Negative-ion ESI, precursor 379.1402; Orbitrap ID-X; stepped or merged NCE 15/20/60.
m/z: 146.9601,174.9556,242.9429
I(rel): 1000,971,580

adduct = [M+Cl]-
candidate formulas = C15H28N4OS2 (+1.0 ppm), C17H23F3N2O2 (-1.1 ppm), C10H23F3N8S (-3.0 ppm), C19H27ClF2O (-3.1 ppm), C10H20F4N8O (+3.4 ppm); 22 CHNOPSFCl formulas within 5 ppm
formula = C17H23F3N2O2
